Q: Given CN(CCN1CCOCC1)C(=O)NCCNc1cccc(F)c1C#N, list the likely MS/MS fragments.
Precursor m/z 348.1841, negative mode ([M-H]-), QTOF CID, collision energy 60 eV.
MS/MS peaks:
88.019	2	C6H2N-
88.022	3
115.030	37	C7H3N2-
120.023	3
135.037	100	C7H4FN2-
Ion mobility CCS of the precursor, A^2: 181.6
